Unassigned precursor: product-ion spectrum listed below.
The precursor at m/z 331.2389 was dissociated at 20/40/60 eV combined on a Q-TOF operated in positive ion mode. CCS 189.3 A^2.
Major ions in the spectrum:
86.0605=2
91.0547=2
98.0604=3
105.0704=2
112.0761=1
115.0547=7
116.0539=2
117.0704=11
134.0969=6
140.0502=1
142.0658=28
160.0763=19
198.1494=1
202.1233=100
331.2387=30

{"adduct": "[M+H]+", "formula": "C20H30N2O2", "smiles": "CC1CC(NCCCC(=O)N2CCc3ccccc3C2)CC(C)O1"}
